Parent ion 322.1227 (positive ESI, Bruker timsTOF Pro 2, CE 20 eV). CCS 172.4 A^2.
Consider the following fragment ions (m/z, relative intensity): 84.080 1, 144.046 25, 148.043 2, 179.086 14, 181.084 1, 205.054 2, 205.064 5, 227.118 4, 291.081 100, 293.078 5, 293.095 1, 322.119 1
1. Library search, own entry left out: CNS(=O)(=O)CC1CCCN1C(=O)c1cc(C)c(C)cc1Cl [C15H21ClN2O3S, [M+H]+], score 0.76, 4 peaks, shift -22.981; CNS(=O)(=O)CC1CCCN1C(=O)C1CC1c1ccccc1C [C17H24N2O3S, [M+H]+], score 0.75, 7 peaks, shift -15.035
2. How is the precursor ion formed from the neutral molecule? [M+H]+
3. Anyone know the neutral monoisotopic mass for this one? 321.1147
4. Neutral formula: C15H19N3O3S
5. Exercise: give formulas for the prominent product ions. 291.081 C14H15N2O3S+; 205.064 C7H13N2O3S+; 144.046 C9H6NO+
6. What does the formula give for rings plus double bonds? 8
7. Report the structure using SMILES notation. CNS(=O)(=O)CC1CCCN1C(=O)c1cc2ccccc2[nH]1
